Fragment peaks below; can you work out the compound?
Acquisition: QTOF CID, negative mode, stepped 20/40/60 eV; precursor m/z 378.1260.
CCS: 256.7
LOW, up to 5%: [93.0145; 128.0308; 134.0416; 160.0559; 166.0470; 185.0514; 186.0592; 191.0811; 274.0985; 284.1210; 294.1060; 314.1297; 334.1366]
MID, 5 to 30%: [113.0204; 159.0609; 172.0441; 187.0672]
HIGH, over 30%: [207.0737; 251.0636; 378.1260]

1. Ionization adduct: [M-H]-
2. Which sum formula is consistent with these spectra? C18H19F2N3O4
3. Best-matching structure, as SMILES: Cc1nn(-c2ccc(F)cc2F)c(C)c1C(=O)N1CCOC(CC(=O)O)C1
